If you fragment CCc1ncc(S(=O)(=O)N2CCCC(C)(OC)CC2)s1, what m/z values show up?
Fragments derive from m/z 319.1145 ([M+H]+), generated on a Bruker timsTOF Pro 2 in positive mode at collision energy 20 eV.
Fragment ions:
strong (>30%): 287.089 [C12H19N2O2S2+]
medium (5-30%): 319.115 [C13H23N2O3S2+] 223.127 219.026 [C7H11N2O2S2+] 175.984 [C5H6NO2S2+] 112.022 [C5H6NS+]
weak (<5%): 205.010 [C6H9N2O2S2+] 155.064 110.097 [C7H12N+]
Ion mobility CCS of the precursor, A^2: 173.5
